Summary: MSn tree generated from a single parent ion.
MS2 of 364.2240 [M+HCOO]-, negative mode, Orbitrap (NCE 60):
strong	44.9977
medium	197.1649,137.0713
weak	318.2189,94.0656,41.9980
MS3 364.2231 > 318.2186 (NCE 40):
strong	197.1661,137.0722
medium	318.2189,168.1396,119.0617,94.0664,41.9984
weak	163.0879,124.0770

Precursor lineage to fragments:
C19H30N3O4- -(CH2O2)-> C18H28N3O2-
{"formula": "C18H29N3O2", "smiles": "CCCCNC(=O)CC1CCN(C(=O)c2[nH]c(C)cc2C)CC1"}
